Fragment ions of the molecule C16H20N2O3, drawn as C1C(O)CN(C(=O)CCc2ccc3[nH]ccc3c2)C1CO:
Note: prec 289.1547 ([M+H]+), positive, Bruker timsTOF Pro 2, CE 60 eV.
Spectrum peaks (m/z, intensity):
strong (>30%): 130.065 [C9H8N+]
medium (5-30%): 100.076 [C5H10NO+] 103.055
weak (<5%): 77.039 [C6H5+] 82.065 [C5H8N+] 128.050 [C9H6N+]
Ion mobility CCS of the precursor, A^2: 160.8
